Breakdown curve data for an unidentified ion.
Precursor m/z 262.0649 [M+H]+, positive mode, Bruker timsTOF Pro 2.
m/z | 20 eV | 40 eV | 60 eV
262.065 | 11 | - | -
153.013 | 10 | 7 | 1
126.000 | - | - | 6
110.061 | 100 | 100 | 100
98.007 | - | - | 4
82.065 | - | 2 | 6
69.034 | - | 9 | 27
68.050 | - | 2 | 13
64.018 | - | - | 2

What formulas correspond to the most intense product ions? 110.061 C6H8NO+; 68.050 C4H6N+. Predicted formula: C12H11N3O2S. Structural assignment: Cc1nc(Cn2cnc3ccsc3c2=O)oc1C.
